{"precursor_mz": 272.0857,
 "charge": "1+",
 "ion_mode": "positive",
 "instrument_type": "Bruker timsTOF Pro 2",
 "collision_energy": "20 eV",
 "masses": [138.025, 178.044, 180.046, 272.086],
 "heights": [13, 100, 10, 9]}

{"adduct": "[M+H]+", "neutral_mass": "271.0779", "formula": "C14H13N3OS", "fragments": "178.044 C8H8N3S+", "groups": "benzene ring, pyrazole, thiazole", "smiles": "Cn1cc(-c2csc(COc3ccccc3)n2)cn1", "name": "4-(1-methyl-1H-pyrazol-4-yl)-2-(phenoxymethyl)-1,3-thiazole"}
